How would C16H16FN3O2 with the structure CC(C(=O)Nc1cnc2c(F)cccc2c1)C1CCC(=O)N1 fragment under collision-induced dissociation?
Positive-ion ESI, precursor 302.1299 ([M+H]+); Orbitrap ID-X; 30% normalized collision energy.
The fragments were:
<pre>
	84.044: 717 "C4H6NO+"
	112.075: 22 "C6H10NO+"
	163.067: 1000 "C9H8FN2+"
	219.093: 318 "C12H12FN2O+"
	302.130: 218 "C16H17FN3O2+"
</pre>
